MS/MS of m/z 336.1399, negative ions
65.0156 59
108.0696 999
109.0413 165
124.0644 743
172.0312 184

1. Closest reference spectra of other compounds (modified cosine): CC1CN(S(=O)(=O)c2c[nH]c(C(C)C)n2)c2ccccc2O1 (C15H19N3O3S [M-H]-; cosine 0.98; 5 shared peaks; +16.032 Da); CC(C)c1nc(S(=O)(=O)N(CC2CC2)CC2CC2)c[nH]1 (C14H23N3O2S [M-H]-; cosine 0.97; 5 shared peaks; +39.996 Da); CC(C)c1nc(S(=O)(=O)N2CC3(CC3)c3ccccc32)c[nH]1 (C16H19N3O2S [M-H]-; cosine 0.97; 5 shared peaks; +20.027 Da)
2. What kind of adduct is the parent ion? [M-H]-
3. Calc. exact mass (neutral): 337.1460
4. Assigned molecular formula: C16H23N3O3S
5. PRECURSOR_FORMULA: C16H22N3O3S-
6. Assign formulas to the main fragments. 172.0312 C6H8N2O2S-, 108.0696 C6H8N2-, 65.0156 C3HN2-
7. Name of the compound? N-(2-hydroxybutyl)-N-phenyl-2-(propan-2-yl)-1H-imidazole-4-sulfonamide
8. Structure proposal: CCC(O)CN(c1ccccc1)S(=O)(=O)c1c[nH]c(C(C)C)n1
9. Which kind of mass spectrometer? Bruker timsTOF Pro 2
10. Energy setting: 40 eV
11. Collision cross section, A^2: 176.4
